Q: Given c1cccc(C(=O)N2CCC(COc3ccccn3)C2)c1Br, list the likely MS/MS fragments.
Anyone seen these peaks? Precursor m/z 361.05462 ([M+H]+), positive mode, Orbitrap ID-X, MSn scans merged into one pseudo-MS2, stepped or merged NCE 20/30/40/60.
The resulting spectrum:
strong (>30%): 76.03066 [C6H4+] 182.94394 [C7H4BrO+] 182.95509 266.01751 [C12H13BrNO+]
medium (5-30%): 50.01509 [C4H2+] 75.02284 [C6H3+] 94.04120 [C6H6O+] 154.94895 [C6H4Br+] 161.10722 [C10H13N2+] 172.95965 361.05389 [C17H18BrN2O2+]
weak (<5%): 96.04422 [C5H6NO+]
